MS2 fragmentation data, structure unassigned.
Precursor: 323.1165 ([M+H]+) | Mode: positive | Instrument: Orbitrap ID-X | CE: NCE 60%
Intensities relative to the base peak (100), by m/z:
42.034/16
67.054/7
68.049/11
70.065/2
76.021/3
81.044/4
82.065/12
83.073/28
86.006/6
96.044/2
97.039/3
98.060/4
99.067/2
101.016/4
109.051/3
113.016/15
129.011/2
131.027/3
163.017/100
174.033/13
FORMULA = C14H18N4O3S
SMILES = Cn1cnc(S(=O)(=O)N2CCCC(Oc3ccncc3)C2)c1
